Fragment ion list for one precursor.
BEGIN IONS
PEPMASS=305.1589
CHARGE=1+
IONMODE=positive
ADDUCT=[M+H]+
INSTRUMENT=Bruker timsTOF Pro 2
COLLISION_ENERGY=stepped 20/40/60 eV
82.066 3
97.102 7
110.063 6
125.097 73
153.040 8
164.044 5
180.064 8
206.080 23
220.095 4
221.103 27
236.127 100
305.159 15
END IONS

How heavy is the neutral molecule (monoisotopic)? 304.1511. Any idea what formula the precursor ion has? C13H20F3N4O+. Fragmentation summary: 236.127 C11H17F3NO+, 221.103 C8H12F3N4+, 164.044 C5H5F3N3+, 125.097 C8H13O+, 97.102 C7H13+. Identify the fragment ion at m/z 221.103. C8H12F3N4+. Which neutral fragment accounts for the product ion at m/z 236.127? C2H3N3. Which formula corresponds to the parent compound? C13H19F3N4O. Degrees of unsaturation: 5. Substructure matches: amide; trifluoromethyl. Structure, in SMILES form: n1cncn1C(CNC(=O)C1C(C)(C)C1(C)C)C(F)(F)F.
